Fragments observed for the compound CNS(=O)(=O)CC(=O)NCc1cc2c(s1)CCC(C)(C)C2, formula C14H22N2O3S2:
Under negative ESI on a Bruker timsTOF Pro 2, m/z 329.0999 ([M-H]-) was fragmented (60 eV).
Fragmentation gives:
5-30%	78.9860 [CH3O2S-]
above 30% of base peak	63.9628 [O2S-] / 92.9894 [CH3NO2S-] / 108.0124 [C2H6NO2S-]
Ion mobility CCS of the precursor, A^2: 184.3
